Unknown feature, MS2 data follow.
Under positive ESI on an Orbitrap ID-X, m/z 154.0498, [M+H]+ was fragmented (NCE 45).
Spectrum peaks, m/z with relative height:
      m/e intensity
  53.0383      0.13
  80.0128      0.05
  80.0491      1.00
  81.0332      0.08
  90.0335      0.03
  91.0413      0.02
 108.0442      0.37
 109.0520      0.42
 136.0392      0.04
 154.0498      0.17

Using [M+H]+, the arithmetic 154.0498 - 1.0073 gives 153.0425 Da for M.
Candidates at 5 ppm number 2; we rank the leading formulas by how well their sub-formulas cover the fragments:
C7H7NO3 -0.5 ppm, 100%
C5H9F2NS +1.0 ppm, 6%
Evidence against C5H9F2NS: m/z 109.0520 is matched only by C6H7NO+ from C7H7NO3.
Top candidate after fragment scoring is C7H7NO3 at -0.5 ppm with RDBE 5.
Assigned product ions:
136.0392 C7H6NO2+, loss of water (H2O)
109.0520 C6H7NO+, loss of CHO2
108.0442 C6H6NO+, loss of formic acid (or H2O + CO) (CH2O2)
80.0491 C5H6N+, loss of C2H2O3
Cleavage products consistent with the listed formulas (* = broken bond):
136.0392 *C(=O)Cc1ccc(=O)[nH]c1
109.0520 *Cc1ccc(=O)[nH]c1
108.0442 *Cc1ccc(=O)[nH]c1
Assigned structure O=C(O)Cc1ccc(=O)[nH]c1; molecular formula C7H7NO3.
